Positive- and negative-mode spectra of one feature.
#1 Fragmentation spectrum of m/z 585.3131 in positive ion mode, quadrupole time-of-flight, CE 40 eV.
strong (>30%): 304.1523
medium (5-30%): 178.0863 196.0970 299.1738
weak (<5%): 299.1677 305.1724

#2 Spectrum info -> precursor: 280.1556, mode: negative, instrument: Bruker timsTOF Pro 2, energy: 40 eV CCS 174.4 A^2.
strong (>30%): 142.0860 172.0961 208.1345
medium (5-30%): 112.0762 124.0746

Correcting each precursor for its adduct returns 281.1619 from 585.3131 as [2M+Na]+, 281.1629 from 280.1556 as [M-H]-.
Chemical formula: C15H23NO4
Which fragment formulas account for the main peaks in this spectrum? from the [M-H]- precursor, 172.0961 C8H14NO3-, 142.0860 C7H12NO2-, 124.0746 C7H10NO-, 112.0762 C6H10NO-
Structural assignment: O=C(O)CCN(C(=O)CC1C=CCC1)C1CCOCC1
